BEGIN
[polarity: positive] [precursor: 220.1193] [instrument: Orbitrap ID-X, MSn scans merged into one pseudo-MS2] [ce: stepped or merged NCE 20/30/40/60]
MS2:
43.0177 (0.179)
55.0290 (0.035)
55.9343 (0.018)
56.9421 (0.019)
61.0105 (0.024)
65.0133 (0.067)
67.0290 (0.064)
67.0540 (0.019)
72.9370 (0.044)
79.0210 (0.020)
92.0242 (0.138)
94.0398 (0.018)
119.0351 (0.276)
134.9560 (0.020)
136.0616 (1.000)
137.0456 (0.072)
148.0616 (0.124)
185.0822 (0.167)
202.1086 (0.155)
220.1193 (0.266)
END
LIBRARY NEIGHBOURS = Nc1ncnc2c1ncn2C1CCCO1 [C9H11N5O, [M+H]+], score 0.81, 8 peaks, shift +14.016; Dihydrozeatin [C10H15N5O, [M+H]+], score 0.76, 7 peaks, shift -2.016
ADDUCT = [M+H]+
CANDIDATE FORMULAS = C10H13N5O (+0.1 ppm), C10H21NS2 (+2.2 ppm)
FORMULA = C10H13N5O
CLASS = Organoheterocyclic compounds > Imidazopyrimidines
SMILES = CC(=CCNc1ncnc2nc[nH]c12)CO
NAME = trans-Zeatin
REPORTED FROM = Zea mays, Solanum lycopersicum, Arabidopsis thaliana, Agrobacterium tumefaciens and 10 more
